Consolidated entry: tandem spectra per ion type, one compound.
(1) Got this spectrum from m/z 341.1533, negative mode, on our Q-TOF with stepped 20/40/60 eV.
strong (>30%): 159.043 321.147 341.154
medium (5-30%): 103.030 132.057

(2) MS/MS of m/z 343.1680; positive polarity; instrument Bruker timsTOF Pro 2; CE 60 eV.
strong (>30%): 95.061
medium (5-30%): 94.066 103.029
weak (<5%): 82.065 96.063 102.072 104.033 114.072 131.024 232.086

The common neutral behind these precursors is 342.1606 from 341.1533 as [M-H]-; 342.1607 from 343.1680 as [M+H]+.
Give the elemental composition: C17H19FN6O
Annotate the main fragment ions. from the [M-H]- precursor, 321.147 C17H17N6O-; 132.057 C7H6N3-; 103.030 C6H3N2-
Candidate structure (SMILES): Cn1ccnc1CN1CC(F)CC1CNC(=O)c1ccc(C#N)cn1
